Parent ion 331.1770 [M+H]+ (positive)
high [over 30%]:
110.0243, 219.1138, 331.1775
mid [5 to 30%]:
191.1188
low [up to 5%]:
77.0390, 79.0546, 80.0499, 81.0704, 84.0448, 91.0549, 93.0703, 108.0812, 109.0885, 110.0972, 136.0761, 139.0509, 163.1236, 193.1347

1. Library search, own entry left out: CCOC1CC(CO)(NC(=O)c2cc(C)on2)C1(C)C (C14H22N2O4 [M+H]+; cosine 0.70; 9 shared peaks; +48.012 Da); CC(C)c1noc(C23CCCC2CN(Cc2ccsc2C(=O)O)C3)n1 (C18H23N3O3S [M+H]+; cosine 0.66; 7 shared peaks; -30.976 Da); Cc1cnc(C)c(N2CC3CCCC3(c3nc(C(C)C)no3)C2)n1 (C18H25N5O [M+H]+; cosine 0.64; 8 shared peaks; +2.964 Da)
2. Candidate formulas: C17H22N4O3 (+1.6 ppm), C9H26N6O5S (+3.6 ppm), C11H24F2N4O5 (-5.3 ppm), C12H28FN2O5P (-6.9 ppm), C14H26N4O3S (-8.6 ppm); 39 CHNOPSFCl formulas within 10 ppm
3. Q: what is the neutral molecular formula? C17H22N4O3
4. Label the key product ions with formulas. 219.1138 C12H15N2O2+, 191.1188 C11H15N2O+, 110.0972 C7H12N+, 110.0243 C5H4NO2+, 93.0703 C7H9+
5. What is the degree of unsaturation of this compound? 9
6. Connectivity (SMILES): Cc1conc1C(=O)N1CC2CCCC2(c2nc(C(C)C)no2)C1
7. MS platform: Bruker timsTOF Pro 2
8. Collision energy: stepped 20/40/60 eV
9. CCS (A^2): 174.9
